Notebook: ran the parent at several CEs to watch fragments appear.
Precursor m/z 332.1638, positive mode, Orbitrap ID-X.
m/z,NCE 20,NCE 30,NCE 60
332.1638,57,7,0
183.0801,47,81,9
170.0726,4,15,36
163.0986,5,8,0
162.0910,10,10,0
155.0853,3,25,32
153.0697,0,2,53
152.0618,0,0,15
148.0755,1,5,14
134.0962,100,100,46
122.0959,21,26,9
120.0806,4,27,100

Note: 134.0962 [C9H12N+] is the top peak at low CE, replaced by 120.0806 [C8H10N+] once the energy is high.
Adduct: [M+H]+
Fragments: 183.0801 C13H11O+, 170.0726 C12H10O+, 162.0910 C10H12NO+, 155.0853 C12H11+, 153.0697 C12H9+, 152.0618 C12H8+, 148.0755 C9H10NO+, 134.0962 C9H12N+
Formula: C22H21NO2
Smiles: Cc1cccc(NC(=O)COc2ccc(-c3ccccc3)cc2)c1C
Name: N-(2,3-dimethylphenyl)-2-(4-phenylphenoxy)acetamide
